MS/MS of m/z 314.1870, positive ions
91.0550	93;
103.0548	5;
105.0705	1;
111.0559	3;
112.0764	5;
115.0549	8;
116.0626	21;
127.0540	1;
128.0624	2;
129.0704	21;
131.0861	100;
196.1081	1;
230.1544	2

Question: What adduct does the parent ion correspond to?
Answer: [M+H]+
Question: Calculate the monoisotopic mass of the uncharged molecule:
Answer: 313.1790
Question: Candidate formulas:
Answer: C11H23N9S (0.0 ppm), C18H23N3O2 (+2.2 ppm), C10H28ClN7S (-5.8 ppm), C13H23F4N3O (+6.4 ppm); 25 CHNOPSFCl formulas within 10 ppm
Question: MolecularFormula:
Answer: C18H23N3O2
Question: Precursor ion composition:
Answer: C18H24N3O2+
Question: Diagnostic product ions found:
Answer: 91.0550 = benzyl/tropylium
Question: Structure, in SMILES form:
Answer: Cc1nnc(C2CN(CCC=Cc3ccccc3)CC(C)O2)o1
Question: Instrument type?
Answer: Bruker timsTOF Pro 2
Question: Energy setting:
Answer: 40 eV
Question: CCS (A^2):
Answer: 183.6
